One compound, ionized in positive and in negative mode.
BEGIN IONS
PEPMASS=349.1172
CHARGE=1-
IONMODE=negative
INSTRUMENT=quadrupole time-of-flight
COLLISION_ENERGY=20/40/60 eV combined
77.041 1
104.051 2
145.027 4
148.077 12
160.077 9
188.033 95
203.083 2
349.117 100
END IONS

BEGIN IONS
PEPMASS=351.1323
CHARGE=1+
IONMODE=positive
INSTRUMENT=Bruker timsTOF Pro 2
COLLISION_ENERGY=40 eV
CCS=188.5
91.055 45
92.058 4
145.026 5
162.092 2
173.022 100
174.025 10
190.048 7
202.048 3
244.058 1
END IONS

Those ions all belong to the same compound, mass 350.1245 from 349.1172 as [M-H]-; 350.1250 from 351.1323 as [M+H]+.
Candidate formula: C18H17F3N2O2
Product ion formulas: from the [M-H]- precursor, 188.033 C8H5F3NO-, 160.077 C10H10NO-, 148.077 C9H10NO-, 145.027 C7H4F3-
Propose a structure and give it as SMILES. N(CCC(=O)NCc1ccccc1)C(=O)c1cccc(C(F)(F)F)c1
